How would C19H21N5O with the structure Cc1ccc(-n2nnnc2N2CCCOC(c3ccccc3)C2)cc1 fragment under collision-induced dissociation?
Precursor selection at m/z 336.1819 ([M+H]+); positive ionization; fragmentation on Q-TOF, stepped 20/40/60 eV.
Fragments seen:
131.0613 21
132.0704 18
145.0740 14
146.0727 43
147.0794 44
160.0873 50
188.1186 26
221.1077 15
222.1153 26
233.1071 18
249.1262 18
308.1763 100
